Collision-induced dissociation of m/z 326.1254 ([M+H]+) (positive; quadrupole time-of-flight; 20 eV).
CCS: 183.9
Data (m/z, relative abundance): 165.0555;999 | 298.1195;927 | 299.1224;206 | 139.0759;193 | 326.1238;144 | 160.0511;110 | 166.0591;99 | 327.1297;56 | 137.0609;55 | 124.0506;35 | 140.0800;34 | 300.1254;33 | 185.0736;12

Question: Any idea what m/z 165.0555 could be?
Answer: C9H9O3+
Question: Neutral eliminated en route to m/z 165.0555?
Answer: C7H7N5
Question: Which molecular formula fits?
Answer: C16H15N5O3
Question: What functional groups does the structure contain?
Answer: amide, methoxy, benzene ring
Question: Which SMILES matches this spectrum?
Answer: COc1cc(OC)cc(C(=O)Nc2cccc(-c3nnn[nH]3)c2)c1
